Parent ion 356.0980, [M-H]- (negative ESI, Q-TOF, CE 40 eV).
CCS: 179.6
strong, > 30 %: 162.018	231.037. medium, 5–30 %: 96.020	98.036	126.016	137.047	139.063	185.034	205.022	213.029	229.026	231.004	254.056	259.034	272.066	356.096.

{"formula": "C14H14F3N5O3", "fragments": "213.029 C9H4F3N2O-, 185.034 C8H4F3N2-, 162.018 C6H3F3NO-, 137.047 C5H5N4O-, 126.016 C6H2F2N-, 98.036 C3H4N3O-, 96.020 C3H2N3O-", "groups": "amide; pyridine; trifluoromethyl", "smiles": "CCOc1nc(C(F)(F)F)ccc1C(=O)N1CCn2c(n[nH]c2=O)C1"}
